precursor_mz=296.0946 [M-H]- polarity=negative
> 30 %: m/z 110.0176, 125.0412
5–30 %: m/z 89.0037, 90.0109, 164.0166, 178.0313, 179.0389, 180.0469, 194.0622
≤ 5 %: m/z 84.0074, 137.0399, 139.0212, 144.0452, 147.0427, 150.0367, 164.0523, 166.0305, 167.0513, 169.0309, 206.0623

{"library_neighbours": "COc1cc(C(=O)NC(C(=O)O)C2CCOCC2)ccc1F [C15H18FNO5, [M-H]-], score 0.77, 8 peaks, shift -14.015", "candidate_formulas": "C14H16FNO5 (+2.1 ppm), C7H14ClF2N9 (-3.4 ppm), C9H17ClF5N3 (-4.2 ppm), C9H19N3O6S (+8.1 ppm), C14H17ClFN3O (-8.6 ppm); 31 CHNOPSFCl formulas within 10 ppm", "formula": "C14H16FNO5", "precursor_ion": "C14H15FNO5-", "smiles": "O=C(c1ccc(F)c(OC)c1)N1CCOCC1CC(=O)O", "instrument": "Bruker timsTOF Pro 2", "collision_energy": "40 eV", "ccs": "165.0"}
